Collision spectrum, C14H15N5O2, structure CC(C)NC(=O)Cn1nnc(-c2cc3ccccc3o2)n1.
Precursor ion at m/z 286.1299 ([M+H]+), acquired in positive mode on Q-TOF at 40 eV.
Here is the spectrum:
201.0666 33
160.0635 11
158.0611 24
146.0597 7
144.0452 100
143.0371 18
100.0764 60 C5H10NO+
72.0813 29 C4H10N+
